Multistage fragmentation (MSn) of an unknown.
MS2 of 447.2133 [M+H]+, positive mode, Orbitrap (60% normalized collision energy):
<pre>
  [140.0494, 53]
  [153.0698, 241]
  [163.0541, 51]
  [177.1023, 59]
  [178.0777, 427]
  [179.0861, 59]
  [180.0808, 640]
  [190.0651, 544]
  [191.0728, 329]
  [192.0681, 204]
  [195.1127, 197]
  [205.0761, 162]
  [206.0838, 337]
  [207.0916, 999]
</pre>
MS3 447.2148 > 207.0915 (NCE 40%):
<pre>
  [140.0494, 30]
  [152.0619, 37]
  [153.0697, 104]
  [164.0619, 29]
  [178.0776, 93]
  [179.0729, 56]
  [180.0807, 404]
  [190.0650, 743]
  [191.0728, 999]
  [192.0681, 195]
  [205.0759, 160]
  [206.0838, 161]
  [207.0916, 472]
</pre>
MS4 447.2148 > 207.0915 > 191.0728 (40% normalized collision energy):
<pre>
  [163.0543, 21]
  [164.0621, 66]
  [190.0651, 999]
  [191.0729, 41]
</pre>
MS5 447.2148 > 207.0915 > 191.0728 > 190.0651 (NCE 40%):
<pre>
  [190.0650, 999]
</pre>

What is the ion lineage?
C24H27N6O3+ -(C10H16N4O3)-> C14H11N2+ -(H2N)-> C14H9N+ -(H)-> C14H8N+
What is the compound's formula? C24H26N6O3. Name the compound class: Benzenoids > Benzene and substituted derivatives > Biphenyls and derivatives. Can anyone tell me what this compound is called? Olmesartan. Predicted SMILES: c1(Cn2c(CCC)nc(C(C)(C)O)c2C(=O)O)ccc(-c2ccccc2-c2nn[nH]n2)cc1.
